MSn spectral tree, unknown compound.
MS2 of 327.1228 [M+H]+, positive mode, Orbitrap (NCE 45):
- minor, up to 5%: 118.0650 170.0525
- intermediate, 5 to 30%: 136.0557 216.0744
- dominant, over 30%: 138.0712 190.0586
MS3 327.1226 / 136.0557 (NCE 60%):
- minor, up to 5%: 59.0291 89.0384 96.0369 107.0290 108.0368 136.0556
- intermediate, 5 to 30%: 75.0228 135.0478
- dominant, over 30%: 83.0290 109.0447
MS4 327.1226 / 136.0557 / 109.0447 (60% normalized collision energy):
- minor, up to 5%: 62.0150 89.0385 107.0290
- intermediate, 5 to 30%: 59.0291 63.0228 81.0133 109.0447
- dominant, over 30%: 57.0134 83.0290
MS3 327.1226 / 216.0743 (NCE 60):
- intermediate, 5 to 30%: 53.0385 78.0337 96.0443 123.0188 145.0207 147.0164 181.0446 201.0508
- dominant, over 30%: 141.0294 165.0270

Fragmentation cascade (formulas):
C15H15F4N4+, minus C7H8F3N3 gives C8H7FN+, minus CHN gives C7H6F+
C15H15F4N4+, minus C6H6FN gives C9H9F3N3+
Formula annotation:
C15H14F4N4
Best-matching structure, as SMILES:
C(F)(F)(F)c1ccnc(N2CCN(c3ccc(F)cc3)CC2)n1
